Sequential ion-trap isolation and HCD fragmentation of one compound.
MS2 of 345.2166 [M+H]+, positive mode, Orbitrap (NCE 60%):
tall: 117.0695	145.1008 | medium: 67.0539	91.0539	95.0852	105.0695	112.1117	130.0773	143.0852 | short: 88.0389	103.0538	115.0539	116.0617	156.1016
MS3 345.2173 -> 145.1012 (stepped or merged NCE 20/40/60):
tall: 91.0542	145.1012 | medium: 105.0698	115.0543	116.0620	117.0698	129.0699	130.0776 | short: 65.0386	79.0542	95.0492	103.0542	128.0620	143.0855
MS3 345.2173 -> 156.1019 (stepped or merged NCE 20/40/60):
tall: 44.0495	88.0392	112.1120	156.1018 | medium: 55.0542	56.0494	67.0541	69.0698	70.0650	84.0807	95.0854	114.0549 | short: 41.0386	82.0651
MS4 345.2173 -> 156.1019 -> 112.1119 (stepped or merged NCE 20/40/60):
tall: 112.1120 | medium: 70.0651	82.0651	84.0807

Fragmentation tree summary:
C20H29N2O3+ -(C9H16N2O3)-> C11H13+
C20H29N2O3+ -(C12H15NO)-> C8H14NO2+ -(CO2)-> C7H14N+
{"formula": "C20H28N2O3", "smiles": "CC1CC(CO)CN(C(=O)C(=O)NC2CC(C)(C)c3ccccc32)C1"}
